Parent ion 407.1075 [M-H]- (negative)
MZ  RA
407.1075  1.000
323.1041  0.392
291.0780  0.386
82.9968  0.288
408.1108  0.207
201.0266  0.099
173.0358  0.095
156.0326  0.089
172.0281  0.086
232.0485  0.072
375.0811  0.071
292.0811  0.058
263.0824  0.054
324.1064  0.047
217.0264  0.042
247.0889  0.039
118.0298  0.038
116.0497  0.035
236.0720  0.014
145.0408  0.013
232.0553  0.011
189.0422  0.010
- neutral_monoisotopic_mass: 408.1144
- Molecular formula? C22H20N2O4S
- Compound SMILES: COC(=O)C(Cc1ccccc1)NC(=O)c1cccc(NC(=O)c2cccs2)c1
- Instrument: Bruker timsTOF Pro 2
- CE: 20/40/60 eV combined
- CCS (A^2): 199.0
